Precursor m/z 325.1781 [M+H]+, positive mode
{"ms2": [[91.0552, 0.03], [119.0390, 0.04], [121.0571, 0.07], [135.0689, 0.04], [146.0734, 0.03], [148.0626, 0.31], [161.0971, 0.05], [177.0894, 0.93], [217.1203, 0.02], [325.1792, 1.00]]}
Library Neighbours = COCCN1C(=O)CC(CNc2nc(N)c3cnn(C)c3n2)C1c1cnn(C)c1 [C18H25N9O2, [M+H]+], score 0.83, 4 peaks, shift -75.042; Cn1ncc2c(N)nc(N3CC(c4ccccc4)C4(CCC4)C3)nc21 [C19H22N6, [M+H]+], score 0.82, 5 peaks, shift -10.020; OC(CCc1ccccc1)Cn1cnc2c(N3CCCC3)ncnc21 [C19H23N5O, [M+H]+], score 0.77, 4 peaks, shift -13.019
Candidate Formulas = C17H20N6O (+3.0 ppm), C13H25FN2O6 (+3.6 ppm), C17H28N2S2 (+4.4 ppm), C12H20F4N6 (+7.0 ppm), C11H25ClN6O3 (+9.7 ppm); 34 CHNOPSFCl formulas within 10 ppm
Formula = C17H20N6O
Smiles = COc1ccc(C2CCN(c3nc(N)c4cnn(C)c4n3)C2)cc1
Instrument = Bruker timsTOF Pro 2
Collision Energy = stepped 20/40/60 eV
Ccs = 185.6
